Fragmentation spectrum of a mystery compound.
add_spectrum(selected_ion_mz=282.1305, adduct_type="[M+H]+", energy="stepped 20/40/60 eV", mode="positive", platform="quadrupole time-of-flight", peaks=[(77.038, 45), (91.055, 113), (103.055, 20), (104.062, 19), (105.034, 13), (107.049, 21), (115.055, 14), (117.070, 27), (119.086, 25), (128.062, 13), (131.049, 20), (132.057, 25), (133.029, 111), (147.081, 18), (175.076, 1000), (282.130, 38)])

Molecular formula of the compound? C15H17F2NO2. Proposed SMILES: CC1(C)Cc2cc(C(=O)NC3CC3C(F)F)ccc2O1.
